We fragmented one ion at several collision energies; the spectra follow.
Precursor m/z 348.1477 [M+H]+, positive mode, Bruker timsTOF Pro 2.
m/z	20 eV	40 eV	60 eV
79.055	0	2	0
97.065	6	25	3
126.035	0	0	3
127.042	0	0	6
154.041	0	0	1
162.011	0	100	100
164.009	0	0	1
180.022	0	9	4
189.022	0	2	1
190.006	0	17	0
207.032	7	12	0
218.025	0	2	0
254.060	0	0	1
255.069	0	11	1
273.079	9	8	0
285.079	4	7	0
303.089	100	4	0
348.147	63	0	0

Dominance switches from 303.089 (C16H16ClN2O2+) to 162.011 (C9H5ClN+) across the collision energy range.
{"formula": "C18H22ClN3O2", "smiles": "CN(C)C1(CNC(=O)c2ccc3ccc(Cl)cc3n2)CCOCC1"}
